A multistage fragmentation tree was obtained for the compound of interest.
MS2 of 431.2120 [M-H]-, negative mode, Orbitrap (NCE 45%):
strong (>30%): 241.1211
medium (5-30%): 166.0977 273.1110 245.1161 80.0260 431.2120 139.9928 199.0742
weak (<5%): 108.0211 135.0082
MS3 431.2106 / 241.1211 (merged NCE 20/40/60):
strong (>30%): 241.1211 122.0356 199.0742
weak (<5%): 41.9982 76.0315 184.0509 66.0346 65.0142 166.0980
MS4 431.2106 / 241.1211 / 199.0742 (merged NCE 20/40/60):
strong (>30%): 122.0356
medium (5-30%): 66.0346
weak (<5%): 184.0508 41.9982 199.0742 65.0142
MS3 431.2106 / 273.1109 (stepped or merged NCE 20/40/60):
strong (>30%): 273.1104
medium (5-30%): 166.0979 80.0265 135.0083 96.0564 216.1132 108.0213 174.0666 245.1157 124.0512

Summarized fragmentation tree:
C22H31N4O3S-, minus C8H16NO2S gives C14H15N3O-, minus C3H6 gives C11H9N3O-
Suggest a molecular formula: C22H32N4O3S. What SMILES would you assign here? CCN(C1CCCCC1)S(=O)(=O)c1ccc(C(=O)Nc2cc(C)nn2C(C)C)cc1.
